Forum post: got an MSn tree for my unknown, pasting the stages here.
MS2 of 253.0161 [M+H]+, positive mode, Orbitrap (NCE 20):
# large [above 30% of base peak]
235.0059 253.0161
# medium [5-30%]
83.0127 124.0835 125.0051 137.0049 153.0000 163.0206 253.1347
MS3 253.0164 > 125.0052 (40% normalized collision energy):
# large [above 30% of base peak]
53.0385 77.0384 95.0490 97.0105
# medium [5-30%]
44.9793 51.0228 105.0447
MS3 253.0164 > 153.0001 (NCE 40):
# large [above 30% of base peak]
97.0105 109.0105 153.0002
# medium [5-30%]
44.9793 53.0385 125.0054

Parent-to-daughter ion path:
C11H9O5S+ -(C5H4O4)-> C6H5OS+
formula	C11H8O5S
smiles	O=C(O)c1ccoc1S(=O)(=O)c1ccccc1
